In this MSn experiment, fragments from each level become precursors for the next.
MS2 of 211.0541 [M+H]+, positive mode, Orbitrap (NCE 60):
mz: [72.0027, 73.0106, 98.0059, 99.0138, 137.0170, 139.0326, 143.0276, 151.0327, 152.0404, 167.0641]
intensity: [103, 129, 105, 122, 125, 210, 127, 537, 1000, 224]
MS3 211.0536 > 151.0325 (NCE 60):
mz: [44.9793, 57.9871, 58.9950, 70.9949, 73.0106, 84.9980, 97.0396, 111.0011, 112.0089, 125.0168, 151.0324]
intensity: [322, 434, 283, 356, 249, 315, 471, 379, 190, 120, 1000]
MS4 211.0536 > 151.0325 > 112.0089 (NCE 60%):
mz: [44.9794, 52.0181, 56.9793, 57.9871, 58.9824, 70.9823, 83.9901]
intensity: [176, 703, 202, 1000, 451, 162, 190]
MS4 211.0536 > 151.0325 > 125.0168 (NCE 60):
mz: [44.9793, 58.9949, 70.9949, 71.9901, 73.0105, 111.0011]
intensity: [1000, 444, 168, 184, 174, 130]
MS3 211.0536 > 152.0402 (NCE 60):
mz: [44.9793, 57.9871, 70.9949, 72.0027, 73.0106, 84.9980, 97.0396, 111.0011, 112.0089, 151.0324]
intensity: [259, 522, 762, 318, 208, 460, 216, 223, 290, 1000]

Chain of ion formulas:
C9H11N2O2S+ -(C2H4O2)-> C7H7N2S+ -(C3H3)-> C4H4N2S+
C9H11N2O2S+ -(C2H4O2)-> C7H7N2S+ -(C2H2)-> C5H5N2S+
C9H11N2O2S+ -(C2H3O2)-> C7H8N2S+
1. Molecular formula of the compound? C9H10N2O2S
2. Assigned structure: CCc1nc2sc(C)cn2c1C(=O)O
